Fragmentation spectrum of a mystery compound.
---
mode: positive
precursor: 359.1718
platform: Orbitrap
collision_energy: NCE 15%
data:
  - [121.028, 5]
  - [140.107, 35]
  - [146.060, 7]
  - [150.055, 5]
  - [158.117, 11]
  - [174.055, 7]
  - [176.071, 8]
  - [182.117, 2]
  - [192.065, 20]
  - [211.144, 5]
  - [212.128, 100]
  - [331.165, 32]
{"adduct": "[M+H]+", "neutral_mass": "358.1641", "fragments": "212.128 C11H18NO3+; 158.117 C8H16NO2+; 140.107 C8H14NO+", "formula": "C18H22N4O4", "smiles": "O=C(O)CCC1CCCN(C(=O)CCn2nnc3ccccc3c2=O)C1"}
